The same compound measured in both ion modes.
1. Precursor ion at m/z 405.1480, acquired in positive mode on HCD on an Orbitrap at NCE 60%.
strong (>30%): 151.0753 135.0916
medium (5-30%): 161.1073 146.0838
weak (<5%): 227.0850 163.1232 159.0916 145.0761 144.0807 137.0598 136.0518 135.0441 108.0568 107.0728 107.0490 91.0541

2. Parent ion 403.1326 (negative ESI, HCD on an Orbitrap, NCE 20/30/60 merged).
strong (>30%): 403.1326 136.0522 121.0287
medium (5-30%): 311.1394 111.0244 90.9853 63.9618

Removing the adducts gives 404.1407 from 405.1480 as [M+H]+, 404.1399 from 403.1326 as [M-H]-.
formula: C20H24N2O5S
fragments: from the [M-H]- precursor, 311.1394 C18H19N2O3-; 136.0522 C8H8O2-; 121.0287 C7H5O2-; 90.9853 C2H3O2S-; 63.9618 O2S-
smiles: COc1ccc(CC(=O)Nc2cc(N3CCCS3(=O)=O)ccc2C)cc1OC
